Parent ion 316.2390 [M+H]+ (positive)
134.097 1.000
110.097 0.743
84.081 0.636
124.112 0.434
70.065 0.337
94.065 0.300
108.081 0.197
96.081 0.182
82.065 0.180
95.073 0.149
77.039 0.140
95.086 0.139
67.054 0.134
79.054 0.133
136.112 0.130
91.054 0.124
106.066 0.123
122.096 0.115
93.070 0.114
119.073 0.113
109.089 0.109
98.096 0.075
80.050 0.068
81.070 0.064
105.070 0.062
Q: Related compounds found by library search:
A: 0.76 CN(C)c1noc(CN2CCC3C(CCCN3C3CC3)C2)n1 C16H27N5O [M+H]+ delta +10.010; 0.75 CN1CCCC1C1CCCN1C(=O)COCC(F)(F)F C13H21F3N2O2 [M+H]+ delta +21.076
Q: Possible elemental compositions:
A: C16H30FN3O2 (-1.5 ppm), C19H29N3O (+2.1 ppm), C17H34NO2P (-3.1 ppm), C12H26FN9 (+7.0 ppm), C16H33N3OS (-8.6 ppm); 8 CHNOPSFCl formulas within 10 ppm
Q: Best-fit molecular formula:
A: C19H29N3O
Q: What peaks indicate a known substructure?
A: 84.081 = tetrahydropyridinium (piperidine type); 77.039 = phenyl
Q: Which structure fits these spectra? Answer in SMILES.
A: CCc1cccc(NC(=O)CN2CCC3C(CCCN3C)C2)c1
Q: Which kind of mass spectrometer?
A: Bruker timsTOF Pro 2
Q: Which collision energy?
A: 60 eV
Q: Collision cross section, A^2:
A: 191.2
